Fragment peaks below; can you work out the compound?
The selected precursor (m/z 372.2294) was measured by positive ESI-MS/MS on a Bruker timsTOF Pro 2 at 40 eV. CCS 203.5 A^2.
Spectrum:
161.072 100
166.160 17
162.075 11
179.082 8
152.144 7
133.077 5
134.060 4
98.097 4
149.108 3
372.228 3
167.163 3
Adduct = [M+H]+
Formula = C21H29N3O3
Smiles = CC1CCN(C(=O)COC(=O)c2ccc(NC3CC3)nc2)C2CCCCC12
